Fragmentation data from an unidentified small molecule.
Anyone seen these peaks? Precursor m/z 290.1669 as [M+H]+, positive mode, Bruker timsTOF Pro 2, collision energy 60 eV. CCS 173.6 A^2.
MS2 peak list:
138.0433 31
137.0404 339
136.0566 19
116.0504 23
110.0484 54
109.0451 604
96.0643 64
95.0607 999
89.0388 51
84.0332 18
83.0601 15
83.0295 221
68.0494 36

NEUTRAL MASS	289.1590
PRECURSOR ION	C16H21FN3O+
FRAGMENTS	137.0404 C8H6FO+, 109.0451 C7H6F+, 95.0607 C5H7N2+, 89.0388 C7H5+, 68.0494 C4H6N+
DIAGNOSTIC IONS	109.0451 = fluorobenzyl
FORMULA	C16H20FN3O
RDBE	8
GROUPS	amide, benzene ring, pyrazole, aryl fluoride
SMILES	CCCN(Cc1cnn(C)c1)C(=O)c1cccc(C)c1F
